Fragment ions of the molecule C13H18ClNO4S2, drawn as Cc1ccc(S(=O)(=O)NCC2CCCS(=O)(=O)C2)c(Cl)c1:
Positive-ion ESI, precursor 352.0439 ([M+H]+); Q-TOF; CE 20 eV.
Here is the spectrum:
strong (>30%): 147.048 188.978
medium (5-30%): 172.983 226.021 352.044
weak (<5%): 81.070 125.016 141.011 153.022
